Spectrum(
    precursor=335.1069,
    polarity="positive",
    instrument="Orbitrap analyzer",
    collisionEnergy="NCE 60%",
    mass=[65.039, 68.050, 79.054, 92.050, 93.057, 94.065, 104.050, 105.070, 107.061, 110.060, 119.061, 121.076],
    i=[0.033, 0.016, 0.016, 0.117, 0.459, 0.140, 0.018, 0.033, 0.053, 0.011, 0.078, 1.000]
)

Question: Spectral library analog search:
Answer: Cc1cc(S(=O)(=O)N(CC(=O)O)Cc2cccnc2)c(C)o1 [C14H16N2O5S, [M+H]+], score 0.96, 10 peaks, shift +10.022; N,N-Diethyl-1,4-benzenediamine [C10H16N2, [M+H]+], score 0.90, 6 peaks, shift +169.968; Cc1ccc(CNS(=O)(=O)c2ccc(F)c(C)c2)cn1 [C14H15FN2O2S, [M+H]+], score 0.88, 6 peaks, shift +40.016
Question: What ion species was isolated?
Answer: [M+H]+
Question: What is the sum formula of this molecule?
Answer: C16H18N2O4S
Question: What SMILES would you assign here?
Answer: CCc1ccccc1S(=O)(=O)N(CC(=O)O)Cc1cccnc1
